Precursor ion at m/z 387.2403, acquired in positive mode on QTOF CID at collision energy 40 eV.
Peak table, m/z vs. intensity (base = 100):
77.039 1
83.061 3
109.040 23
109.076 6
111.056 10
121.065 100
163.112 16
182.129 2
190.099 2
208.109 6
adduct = [M+H]+
formula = C21H30N4O3
smiles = CCCOc1ccc(CNC(=O)N2CCOC(C)(c3cnn(C)c3)C2)c(C)c1
